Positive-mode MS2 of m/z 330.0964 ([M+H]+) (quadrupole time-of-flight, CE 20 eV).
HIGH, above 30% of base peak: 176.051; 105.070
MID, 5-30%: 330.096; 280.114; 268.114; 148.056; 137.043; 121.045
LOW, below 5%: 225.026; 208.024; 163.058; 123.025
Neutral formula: C18H16FNO2S
SMILES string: Cc1cccc(CS(=O)Cc2coc(-c3ccc(F)cc3)n2)c1
